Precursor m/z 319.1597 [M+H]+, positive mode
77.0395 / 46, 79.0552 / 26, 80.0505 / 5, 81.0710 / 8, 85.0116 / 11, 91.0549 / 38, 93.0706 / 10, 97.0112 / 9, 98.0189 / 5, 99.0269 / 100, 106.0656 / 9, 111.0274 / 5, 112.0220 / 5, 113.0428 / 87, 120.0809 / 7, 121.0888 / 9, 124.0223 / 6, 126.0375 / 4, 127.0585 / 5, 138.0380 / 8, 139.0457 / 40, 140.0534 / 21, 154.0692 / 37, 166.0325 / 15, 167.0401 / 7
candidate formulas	C16H22N4OS (+3.1 ppm), C10H25Cl2FN6 (+7.1 ppm), C9H19FN10S (+8.0 ppm), C13H18N8O2 (-9.0 ppm); 33 CHNOPSFCl formulas within 10 ppm
formula	C16H22N4OS
fragments	166.0325 C8H8NOS+; 154.0692 C8H12NS+; 140.0534 C7H10NS+; 139.0457 C7H9NS+; 93.0706 C7H9+; 91.0549 C7H7+; 79.0552 C6H7+; 77.0395 C6H5+
groups	amide; thiazole; alkyne
smiles	C#CCCC1(CCNC(=O)Cc2nc(C(C)C)c(C)s2)N=N1
name	N-{2-[3-(but-3-yn-1-yl)-3H-diazirin-3-yl]ethyl}-2-[5-methyl-4-(propan-2-yl)-1,3-thiazol-2-yl]acetamide
instrument	Bruker timsTOF Pro 2
collision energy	60 eV
ccs	178.0
